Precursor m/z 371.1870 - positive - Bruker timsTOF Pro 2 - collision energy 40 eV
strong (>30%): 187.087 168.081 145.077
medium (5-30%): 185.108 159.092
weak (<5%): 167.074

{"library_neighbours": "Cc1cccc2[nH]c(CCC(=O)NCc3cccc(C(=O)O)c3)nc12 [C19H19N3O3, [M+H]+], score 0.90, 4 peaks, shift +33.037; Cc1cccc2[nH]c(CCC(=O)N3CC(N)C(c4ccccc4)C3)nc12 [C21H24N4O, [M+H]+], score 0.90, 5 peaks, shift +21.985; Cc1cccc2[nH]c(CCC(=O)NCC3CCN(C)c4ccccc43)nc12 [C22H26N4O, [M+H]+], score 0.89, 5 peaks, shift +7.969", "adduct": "[M+H]+", "neutral_mass": "370.1794", "formula": "C23H22N4O", "smiles": "Cc1cccc2[nH]c(CCC(=O)NCc3ccc(-c4ccncc4)cc3)nc12"}
